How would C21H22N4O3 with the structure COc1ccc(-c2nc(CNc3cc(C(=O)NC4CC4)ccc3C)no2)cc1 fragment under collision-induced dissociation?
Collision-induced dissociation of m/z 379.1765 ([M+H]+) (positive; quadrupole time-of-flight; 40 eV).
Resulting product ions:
**Minor** 77.0396 91.0546 107.0498 117.0579 120.0810 134.0970 148.0758 148.1125 158.0964 160.1131
**Moderate** 118.0657 119.0731 146.0607 175.1238 322.1195
**Major** 135.0447 203.1187
